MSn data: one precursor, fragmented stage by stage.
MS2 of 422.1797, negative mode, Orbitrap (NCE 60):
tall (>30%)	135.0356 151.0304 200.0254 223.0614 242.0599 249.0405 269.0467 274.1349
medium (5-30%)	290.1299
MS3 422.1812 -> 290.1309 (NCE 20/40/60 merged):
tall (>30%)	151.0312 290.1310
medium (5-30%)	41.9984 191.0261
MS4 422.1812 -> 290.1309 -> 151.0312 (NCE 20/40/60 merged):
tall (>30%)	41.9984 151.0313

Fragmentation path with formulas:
C20H23F3N5O2- -(C5H6F2N2)-> C15H17FN3O2- -(C8H13NO)-> C7H4FN2O-
ADDUCT	[M-H]-
FORMULA	C20H24F3N5O2
SMILES	CC1CCCCN1CC(=O)Nc1ccc(F)c(NC(=O)c2cnn(C)c2C(F)F)c1
